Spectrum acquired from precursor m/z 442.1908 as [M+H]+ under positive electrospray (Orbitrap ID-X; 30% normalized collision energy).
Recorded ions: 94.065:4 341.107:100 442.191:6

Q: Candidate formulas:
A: C22H27N5O3S (+0.1 ppm), C17H34Cl2N5O2P (+1.8 ppm), C15H31ClF3N3O6 (-4.1 ppm); 75 CHNOPSFCl formulas within 5 ppm
Q: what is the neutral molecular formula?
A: C22H27N5O3S
Q: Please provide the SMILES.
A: COc1ccc(-n2c(Cc3cccn3C)nnc2SCC(=O)NCC2CCCO2)cc1
